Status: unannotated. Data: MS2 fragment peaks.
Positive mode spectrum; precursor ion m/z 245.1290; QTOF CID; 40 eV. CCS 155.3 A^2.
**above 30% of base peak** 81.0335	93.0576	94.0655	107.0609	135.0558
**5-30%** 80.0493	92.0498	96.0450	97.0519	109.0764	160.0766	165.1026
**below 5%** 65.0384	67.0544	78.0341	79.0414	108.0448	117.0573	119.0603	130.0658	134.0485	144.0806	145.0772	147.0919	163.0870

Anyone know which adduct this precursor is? [M+H]+
Neutral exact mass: 244.1212
Ion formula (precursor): C14H17N2O2+
Label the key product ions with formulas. 135.0558 C7H7N2O+, 107.0609 C6H7N2+, 94.0655 C6H8N+, 93.0576 C6H7N+, 81.0335 C5H5O+
Annotate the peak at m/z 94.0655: C6H8N+
Neutral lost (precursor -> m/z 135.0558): C7H10O
Formula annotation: C14H16N2O2
Calc. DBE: 8
Substructure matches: amide; pyridine; furan
Any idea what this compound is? N-[(furan-2-yl)methyl]-N-[(pyridin-3-yl)methyl]propanamide
Suggested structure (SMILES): CCC(=O)N(Cc1cccnc1)Cc1ccco1
